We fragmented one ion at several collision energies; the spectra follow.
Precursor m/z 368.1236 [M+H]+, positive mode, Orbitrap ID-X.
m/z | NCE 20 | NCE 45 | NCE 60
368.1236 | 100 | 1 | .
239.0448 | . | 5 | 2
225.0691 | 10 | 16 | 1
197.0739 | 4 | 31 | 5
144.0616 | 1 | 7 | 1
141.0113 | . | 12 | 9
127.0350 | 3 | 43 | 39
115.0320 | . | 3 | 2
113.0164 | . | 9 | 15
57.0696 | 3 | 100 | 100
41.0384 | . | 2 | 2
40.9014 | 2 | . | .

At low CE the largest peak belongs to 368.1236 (C17H20F2N3O2S+); by high CE, 57.0696 (C4H9+) is largest.
1. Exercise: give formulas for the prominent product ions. 225.0691 C10H13N2O2S+; 197.0739 C9H13N2OS+; 141.0113 C5H5N2OS+; 127.0350 C7H5F2+; 113.0164 C4H5N2S+; 57.0696 C4H9+
2. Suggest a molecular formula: C17H19F2N3O2S
3. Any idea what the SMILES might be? CC(C)(C)C(=O)Nc1nc(CC(=O)NCc2c(F)cccc2F)cs1
